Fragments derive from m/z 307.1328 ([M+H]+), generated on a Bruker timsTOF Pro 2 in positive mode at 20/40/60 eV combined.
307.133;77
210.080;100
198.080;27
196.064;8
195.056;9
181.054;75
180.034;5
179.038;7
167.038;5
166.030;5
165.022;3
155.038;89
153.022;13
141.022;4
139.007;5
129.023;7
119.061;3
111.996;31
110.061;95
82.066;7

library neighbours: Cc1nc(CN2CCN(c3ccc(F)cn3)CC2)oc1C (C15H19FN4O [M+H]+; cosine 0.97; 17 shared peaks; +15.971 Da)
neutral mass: 306.1247
candidate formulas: C8H18F4N6S (+1.8 ppm), C15H19ClN4O (+2.6 ppm), C13H24ClN2O2P (-2.8 ppm), C9H21ClF2N4O3 (-4.9 ppm), C16H14N6O (+8.5 ppm); 42 CHNOPSFCl formulas within 10 ppm
formula: C15H19ClN4O
rdbe: 8
groups: tertiary amine, pyridine, piperazine, aryl chloride
smiles: Cc1nc(CN2CCN(c3ccc(Cl)cn3)CC2)oc1C
